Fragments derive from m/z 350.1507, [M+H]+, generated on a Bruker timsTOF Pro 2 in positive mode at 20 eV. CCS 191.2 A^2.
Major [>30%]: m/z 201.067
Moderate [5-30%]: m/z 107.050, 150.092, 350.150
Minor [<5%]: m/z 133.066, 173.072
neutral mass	349.1426
formula	C20H19N3O3
smiles	O=C(CCc1nc2ccccc2c(=O)[nH]1)N1CC(Oc2ccccc2)C1
